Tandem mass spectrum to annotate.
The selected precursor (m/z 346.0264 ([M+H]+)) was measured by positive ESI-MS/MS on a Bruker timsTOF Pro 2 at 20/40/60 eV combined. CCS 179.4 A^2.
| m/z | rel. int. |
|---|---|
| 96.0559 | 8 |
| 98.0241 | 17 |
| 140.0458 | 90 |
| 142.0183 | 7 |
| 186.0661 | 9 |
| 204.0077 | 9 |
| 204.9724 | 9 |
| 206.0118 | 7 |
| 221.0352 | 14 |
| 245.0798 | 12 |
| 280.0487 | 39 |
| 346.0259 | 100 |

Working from [M+H]+: M = 346.0264 - 1.0073 = 345.0191 Da.
Of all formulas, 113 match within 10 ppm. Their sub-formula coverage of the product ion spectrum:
C12H12ClN3O5S +1.5 ppm, 100%
C9H13ClFN3O6S -1.9 ppm, 100%
C12H8N7O2PS -1.9 ppm, 100%
C15H9Cl2N5O +2.1 ppm, 96%
Although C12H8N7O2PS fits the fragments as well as C12H12ClN3O5S does, the formula is C12H12ClN3O5S (+1.5 ppm, RDBE 8).
Fragment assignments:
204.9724 C7H6ClO3S+, loss of C5H7N3O2
204.0077 C5H6N3O4S+, loss of C7H7ClO
140.0458 C5H6N3O2+, loss of C7H7ClO3S
96.0559 C4H6N3+, loss of C8H7ClO5S
Each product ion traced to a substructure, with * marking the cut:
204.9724 *S(=O)(=O)c1ccc(OC)c(Cl)c1
204.0077 *S(=O)(=O)Nc1cc(C(=O)O)n(C)n1
140.0458 *Nc1cc(C(=O)O)n(C)n1
96.0559 *Nc1cc(*)n(C)n1
Top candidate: 3-(3-chloro-4-methoxybenzenesulfonamido)-1-methyl-1H-pyrazole-5-carboxylic acid, C12H12ClN3O5S, SMILES COc1ccc(S(=O)(=O)Nc2cc(C(=O)O)n(C)n2)cc1Cl
